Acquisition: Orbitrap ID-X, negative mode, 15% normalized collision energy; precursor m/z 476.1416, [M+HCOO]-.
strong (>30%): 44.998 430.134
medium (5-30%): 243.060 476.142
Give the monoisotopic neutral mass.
431.1450
Candidate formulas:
C12H23F6N5O3S (+1.9 ppm), C17H29ClF3N3S2 (-2.2 ppm), C18H24F2N3O5P (+2.9 ppm), C20H25N5O2S2 (-3.6 ppm); 96 CHNOPSFCl formulas within 5 ppm
Molecular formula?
C20H25N5O2S2
Which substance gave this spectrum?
N-CYCLOPROPYL-1-{6-[({[(THIOPHEN-2-YL)METHYL]CARBAMOYL}METHYL)SULFANYL]PYRIDAZIN-3-YL}PIPERIDINE-3-CARBOXAMIDE
Inferred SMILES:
O=C(CSc1ccc(N2CCCC(C(=O)NC3CC3)C2)nn1)NCc1cccs1
